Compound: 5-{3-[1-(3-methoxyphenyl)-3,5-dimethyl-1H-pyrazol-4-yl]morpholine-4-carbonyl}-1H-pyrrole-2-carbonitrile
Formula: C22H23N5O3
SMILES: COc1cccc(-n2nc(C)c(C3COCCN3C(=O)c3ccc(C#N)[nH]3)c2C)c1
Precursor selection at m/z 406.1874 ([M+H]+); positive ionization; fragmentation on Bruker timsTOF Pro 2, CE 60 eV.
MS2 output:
# over 30%
148.0753 188.0958 203.1188 245.1295
# 5 to 30%
86.0604 107.0498 159.0924 201.1039 204.1138 215.1185 288.1720
Ion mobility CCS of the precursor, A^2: 205.9
